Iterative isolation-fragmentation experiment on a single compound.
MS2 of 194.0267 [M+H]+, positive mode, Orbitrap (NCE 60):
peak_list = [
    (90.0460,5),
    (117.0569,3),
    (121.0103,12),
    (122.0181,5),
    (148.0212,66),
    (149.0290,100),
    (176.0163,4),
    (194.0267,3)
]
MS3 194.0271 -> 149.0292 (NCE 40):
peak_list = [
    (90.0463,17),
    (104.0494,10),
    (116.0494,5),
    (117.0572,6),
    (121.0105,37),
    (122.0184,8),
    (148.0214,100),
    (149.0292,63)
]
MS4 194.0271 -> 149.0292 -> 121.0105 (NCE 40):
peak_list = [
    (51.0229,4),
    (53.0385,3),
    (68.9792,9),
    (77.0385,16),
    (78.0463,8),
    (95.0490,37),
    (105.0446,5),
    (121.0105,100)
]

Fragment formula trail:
C9H8NO2S+ -(CHO2)-> C8H7NS+ -(CH2N)-> C7H5S+
1. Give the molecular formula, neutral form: C9H7NO2S
2. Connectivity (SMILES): O=C(O)Cc1ccc2ncsc2c1
